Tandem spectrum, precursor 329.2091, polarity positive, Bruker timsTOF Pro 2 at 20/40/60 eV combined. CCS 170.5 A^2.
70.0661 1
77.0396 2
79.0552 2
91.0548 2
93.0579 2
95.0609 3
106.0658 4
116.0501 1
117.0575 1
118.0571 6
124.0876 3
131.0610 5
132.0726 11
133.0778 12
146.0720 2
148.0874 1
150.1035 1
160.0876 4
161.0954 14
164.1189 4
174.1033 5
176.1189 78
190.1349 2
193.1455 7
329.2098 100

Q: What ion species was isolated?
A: [M+H]+
Q: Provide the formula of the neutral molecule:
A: C17H24N6O
Q: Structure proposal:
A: CN(C)c1ccc(C2CCCN2C(=O)CCc2ccnn2C)nn1
